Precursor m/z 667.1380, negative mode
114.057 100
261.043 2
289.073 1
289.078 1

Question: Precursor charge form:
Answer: [2M-H]-
Question: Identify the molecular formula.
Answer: C16H15ClN2O4
Question: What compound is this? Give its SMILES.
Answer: O=C(O)C1CCCN1C(=O)Cc1coc(-c2ccc(Cl)cc2)n1
Question: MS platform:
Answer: Bruker timsTOF Pro 2
Question: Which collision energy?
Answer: 60 eV
Question: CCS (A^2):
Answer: 243.6
